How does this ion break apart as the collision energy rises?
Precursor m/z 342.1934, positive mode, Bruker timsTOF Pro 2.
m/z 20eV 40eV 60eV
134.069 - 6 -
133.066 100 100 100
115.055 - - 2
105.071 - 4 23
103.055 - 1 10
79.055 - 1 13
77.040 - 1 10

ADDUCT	[M+H]+
FRAGMENTS	133.066 C9H9O+, 105.071 C8H9+, 79.055 C6H7+
FORMULA	C18H23N5O2
NAME	1-{4-[(2,3-dihydro-1-benzofuran-5-yl)methyl]piperazin-1-yl}-3-(1H-1,2,4-triazol-1-yl)propan-1-one
SMILES	O=C(CCn1cncn1)N1CCN(Cc2ccc3c(c2)CCO3)CC1
